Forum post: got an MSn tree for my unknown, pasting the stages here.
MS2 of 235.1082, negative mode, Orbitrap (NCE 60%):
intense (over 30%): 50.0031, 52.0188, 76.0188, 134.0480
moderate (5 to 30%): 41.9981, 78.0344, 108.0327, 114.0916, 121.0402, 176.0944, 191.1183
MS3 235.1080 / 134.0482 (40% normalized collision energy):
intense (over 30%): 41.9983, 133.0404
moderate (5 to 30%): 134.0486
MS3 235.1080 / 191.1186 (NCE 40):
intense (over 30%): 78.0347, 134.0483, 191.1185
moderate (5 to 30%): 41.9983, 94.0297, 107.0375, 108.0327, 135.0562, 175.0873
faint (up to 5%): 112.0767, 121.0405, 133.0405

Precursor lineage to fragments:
C12H15N2O3-, minus C5H9O2 gives C7H6N2O-
C12H15N2O3-, minus CO2 gives C11H15N2O-
Precursor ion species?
[M-H]-
Which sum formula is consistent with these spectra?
C12H16N2O3
Structure, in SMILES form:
CC(C)(C)CNC(=O)c1ccc(C(=O)O)cn1
